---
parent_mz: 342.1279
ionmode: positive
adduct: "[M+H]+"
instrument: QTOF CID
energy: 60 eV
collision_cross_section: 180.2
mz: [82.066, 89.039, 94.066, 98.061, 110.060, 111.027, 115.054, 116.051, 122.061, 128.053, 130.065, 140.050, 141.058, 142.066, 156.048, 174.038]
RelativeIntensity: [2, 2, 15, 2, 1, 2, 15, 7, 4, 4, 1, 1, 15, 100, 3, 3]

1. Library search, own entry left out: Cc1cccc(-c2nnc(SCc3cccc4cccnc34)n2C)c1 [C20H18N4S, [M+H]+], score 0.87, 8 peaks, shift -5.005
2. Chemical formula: C18H19N3O2S
3. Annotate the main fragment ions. 142.066 C10H8N+; 141.058 C10H7N+; 128.053 C6H10NS+; 122.061 C7H8NO+; 116.051 C5H10NS+; 94.066 C6H8N+
4. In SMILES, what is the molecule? CC12CCC(=O)N1C(C(=O)NCc1cccc3cccnc13)CS2
5. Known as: 7a-methyl-5-oxo-N-[(quinolin-8-yl)methyl]-hexahydropyrrolo[2,1-b][1,3]thiazole-3-carboxamide
